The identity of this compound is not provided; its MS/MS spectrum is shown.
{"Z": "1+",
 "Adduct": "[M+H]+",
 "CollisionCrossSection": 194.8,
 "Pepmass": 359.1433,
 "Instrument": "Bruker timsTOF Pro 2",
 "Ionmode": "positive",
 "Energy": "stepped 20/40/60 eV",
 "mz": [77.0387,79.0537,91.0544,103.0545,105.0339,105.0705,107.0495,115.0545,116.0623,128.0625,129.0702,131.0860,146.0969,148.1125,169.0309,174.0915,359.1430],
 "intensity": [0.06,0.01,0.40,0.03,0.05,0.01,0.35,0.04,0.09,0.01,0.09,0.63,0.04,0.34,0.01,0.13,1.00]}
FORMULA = C19H22N2O3S
SMILES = c1cc(S(C)(=O)=O)ccc1CNC(=O)N1CCC(c2ccccc2)C1
